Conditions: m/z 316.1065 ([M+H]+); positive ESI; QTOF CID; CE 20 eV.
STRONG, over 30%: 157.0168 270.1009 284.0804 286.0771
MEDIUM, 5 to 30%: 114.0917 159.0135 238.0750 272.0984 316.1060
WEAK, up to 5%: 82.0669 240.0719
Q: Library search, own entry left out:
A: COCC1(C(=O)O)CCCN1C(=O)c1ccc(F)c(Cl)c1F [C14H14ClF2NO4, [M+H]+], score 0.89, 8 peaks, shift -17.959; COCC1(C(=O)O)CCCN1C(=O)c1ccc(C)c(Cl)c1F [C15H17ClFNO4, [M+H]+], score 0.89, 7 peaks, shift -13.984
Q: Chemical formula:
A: C13H18ClN3O4
Q: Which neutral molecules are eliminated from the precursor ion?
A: CH4O (methanol) to 284.0804; CH2O2 (formic acid (or H2O + CO)) to 270.1009
Q: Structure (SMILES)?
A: COCC1(C(=O)O)CCCN1C(=O)c1nn(C)c(C)c1Cl
